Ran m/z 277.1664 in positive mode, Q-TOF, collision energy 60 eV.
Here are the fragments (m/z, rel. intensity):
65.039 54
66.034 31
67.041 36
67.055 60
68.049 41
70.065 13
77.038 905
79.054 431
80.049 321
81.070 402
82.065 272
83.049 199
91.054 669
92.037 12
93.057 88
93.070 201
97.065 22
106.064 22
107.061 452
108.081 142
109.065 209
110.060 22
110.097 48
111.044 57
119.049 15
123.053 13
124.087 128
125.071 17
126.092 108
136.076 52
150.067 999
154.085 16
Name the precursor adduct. [M+H]+
Predicted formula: C14H20N4O2
Name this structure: rac-(3aR,6S,6aS)-N-(5,6-dimethylpyridazin-3-yl)-6-hydroxy-octahydrocyclopenta[b]pyrrole-1-carboxamide
Predicted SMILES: Cc1cc(NC(=O)N2CCC3CCC(O)C32)nnc1C
